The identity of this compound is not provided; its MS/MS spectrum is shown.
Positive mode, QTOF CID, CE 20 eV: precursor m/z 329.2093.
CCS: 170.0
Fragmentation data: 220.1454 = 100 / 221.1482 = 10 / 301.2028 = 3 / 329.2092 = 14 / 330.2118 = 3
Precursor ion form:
[M+H]+
Assign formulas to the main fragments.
220.1454 C12H18N3O+
What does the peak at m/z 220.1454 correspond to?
C12H18N3O+
Identify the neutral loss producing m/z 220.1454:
C5H7N3
Identify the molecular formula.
C17H24N6O
Give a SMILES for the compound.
c1(CCC(=O)N2CCCC2Cn2cc(C3CC3)nn2)ccnn1C
